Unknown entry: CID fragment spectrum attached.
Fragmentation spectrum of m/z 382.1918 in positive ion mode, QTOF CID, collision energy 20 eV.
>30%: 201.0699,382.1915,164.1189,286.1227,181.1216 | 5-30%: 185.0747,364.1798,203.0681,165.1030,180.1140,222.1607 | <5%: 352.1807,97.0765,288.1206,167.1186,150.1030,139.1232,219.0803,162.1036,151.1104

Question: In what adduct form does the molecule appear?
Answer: [M+H]+
Question: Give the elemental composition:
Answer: C17H27N5O3S
Question: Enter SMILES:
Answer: CCc1nn(C)c(CC)c1S(=O)(=O)NC1CCOC1c1cnn(CC)c1
Question: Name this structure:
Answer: 3,5-diethyl-N-[(2R,3S)-2-(1-ethyl-1H-pyrazol-4-yl)oxolan-3-yl]-1-methyl-1H-pyrazole-4-sulfonamide
